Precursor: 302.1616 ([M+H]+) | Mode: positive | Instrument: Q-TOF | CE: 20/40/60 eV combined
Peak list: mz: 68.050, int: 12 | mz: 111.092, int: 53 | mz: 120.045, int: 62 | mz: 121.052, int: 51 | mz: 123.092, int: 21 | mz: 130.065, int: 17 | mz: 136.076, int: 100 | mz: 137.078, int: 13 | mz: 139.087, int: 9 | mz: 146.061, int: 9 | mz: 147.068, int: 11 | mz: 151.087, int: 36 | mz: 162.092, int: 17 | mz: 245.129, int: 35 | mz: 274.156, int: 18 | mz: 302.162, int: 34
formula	C15H19N5O2
groups	lactam, methoxy, primary amine, benzene ring
smiles	COc1ccccc1N1CCC(n2cc(CCN)nn2)C1=O
